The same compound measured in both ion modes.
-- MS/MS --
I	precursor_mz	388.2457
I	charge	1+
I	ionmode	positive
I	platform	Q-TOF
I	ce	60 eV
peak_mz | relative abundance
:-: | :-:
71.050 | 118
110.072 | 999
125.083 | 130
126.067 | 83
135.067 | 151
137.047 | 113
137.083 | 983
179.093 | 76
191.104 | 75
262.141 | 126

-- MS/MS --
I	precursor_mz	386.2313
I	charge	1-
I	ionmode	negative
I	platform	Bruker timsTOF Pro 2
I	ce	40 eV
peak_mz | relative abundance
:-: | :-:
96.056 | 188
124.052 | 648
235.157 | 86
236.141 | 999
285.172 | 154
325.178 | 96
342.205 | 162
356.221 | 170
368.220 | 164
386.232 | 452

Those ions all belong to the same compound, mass 387.2384 from 388.2457 as [M+H]+, 387.2386 from 386.2313 as [M-H]-.
1. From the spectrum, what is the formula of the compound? C19H29N7O2
2. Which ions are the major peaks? from the [M+H]+ precursor, 137.083 C6H9N4+, 135.067 C6H7N4+, 125.083 C5H9N4+, 110.072 C5H8N3+, 71.050 C4H7O+
3. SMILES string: Cc1n[nH]c(C2CN(c3cc(NC4CCCOC4C(C)C)ncn3)CCO2)n1
4. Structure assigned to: 6-[2-(3-methyl-1H-1,2,4-triazol-5-yl)morpholin-4-yl]-N-[2-(propan-2-yl)oxan-3-yl]pyrimidin-4-amine
